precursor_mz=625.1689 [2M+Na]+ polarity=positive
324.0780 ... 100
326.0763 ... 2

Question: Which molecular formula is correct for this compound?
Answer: C14H17ClFNO3
Question: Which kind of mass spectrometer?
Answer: Bruker timsTOF Pro 2
Question: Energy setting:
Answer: 20/40/60 eV combined
Question: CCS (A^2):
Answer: 227.1
